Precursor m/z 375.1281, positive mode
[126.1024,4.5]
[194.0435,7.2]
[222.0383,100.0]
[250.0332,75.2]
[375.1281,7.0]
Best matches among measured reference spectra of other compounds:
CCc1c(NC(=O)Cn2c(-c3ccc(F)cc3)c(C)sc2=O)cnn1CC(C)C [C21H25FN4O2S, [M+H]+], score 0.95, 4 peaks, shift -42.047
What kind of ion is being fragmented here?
[M+H]+
Which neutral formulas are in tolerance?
C18H19FN4O2S (-1.2 ppm), C12H27ClN4O3S2 (-1.3 ppm), C13H22F3N2O5P (-2.7 ppm), C13H23FO11 (-4.3 ppm); 60 CHNOPSFCl formulas within 5 ppm
So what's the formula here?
C18H19FN4O2S
Anyone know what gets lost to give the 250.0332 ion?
C6H11N3
Which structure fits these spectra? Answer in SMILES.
CCc1nn(C)cc1NC(=O)Cn1c(-c2ccc(F)cc2)c(C)sc1=O
MS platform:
Orbitrap ID-X
Energy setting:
20% (normalized)
